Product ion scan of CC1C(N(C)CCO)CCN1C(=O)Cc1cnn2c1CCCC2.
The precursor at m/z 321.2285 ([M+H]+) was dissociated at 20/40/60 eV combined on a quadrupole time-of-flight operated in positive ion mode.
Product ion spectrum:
INTENSE (30-100%) | 135.0922 [C8H11N2+]; 321.2283 [C17H29N4O2+]
MODERATE (5-30%) | 246.1625; 108.0815 [C7H10N+]; 124.0764 [C7H10NO+]; 84.0814 [C5H10N+]; 107.0596 [C6H7N2+]
Ion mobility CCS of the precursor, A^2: 212.9
